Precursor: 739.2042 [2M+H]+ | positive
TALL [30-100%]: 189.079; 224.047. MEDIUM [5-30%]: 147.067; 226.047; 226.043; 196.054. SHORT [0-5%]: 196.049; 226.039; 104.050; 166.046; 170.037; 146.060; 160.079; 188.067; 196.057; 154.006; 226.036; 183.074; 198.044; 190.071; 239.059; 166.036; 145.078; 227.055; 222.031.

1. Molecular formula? C18H16ClN5O2
2. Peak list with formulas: 224.047 C11H11ClNO2+; 147.067 C7H7N4+; 104.050 C7H6N+
3. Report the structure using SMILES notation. CC(C(=O)N1CCOc2c(Cl)cccc21)n1nnc(-c2ccccc2)n1
4. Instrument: Bruker timsTOF Pro 2
5. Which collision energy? 60 eV
